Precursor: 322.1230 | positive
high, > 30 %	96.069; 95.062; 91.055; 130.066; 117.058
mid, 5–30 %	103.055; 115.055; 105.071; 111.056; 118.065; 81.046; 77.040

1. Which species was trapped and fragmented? [M+H]+
2. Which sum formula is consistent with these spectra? C15H19N3O3S
3. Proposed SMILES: Cc1n[nH]c(C)c1S(=O)(=O)N1CCOC(c2ccccc2)C1
4. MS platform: Bruker timsTOF Pro 2
5. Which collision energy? 60 eV
6. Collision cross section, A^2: 177.8
